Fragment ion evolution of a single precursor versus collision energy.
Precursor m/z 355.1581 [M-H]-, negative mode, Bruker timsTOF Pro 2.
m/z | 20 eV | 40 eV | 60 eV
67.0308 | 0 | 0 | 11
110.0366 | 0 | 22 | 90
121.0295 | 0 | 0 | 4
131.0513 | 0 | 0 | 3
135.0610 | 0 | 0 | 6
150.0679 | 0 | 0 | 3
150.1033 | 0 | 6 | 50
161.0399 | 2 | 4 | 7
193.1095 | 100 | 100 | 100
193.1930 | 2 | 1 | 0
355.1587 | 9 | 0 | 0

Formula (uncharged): C19H21FN4O2
Structure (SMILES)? NC(=O)c1cn[nH]c1C1CCCCN1C(=O)CC=Cc1cccc(F)c1
